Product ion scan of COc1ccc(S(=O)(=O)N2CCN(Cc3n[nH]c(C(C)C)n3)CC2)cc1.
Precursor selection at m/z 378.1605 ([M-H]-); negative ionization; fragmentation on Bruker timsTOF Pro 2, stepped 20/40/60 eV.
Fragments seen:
92.027	3	C4H2N3-
107.037	4	C4H3N4-
107.050	2	C7H7O-
108.022	5
155.988	8
171.009	23
184.007	6	C7H6NO3S-
186.023	15	C7H8NO3S-
255.082	49	C11H15N2O3S-
378.161	100	C17H24N5O3S-
